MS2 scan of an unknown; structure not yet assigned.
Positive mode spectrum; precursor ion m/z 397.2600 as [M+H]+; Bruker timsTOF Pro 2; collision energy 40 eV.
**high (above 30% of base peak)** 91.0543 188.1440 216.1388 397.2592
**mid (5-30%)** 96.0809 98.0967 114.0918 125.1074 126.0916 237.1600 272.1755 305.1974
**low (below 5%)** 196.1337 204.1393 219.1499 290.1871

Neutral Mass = 396.2525
Precursor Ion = C23H33N4O2+
Fragments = 305.1974 C16H25N4O2+, 237.1600 C13H21N2O2+, 216.1388 C14H18NO+, 188.1440 C13H18N+, 126.0916 C7H12NO+, 98.0967 C6H12N+, 96.0809 C6H10N+, 91.0543 C7H7+
Neutral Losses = C7H8 (toluene) to 305.1974
Diagnostic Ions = 91.0543 = benzyl/tropylium
Formula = C23H32N4O2
Rdbe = 10
Groups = amide; alcohol; tertiary amine; benzene ring; piperidine; pyrazole
Smiles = c1ccnn1CC1CC(O)C(NC(=O)C2(C)CCN(Cc3ccccc3)CC2)C1
